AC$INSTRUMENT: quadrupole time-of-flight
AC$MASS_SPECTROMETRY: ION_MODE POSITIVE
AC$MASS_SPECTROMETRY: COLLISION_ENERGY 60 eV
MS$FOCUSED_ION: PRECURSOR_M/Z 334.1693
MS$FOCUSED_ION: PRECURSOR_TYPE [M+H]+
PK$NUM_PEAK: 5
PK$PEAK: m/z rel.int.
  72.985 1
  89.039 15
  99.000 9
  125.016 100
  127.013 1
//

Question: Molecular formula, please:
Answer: C18H24ClN3O
Question: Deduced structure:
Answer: CCC(CC)NC(=O)c1c(C)nn(Cc2ccccc2Cl)c1C
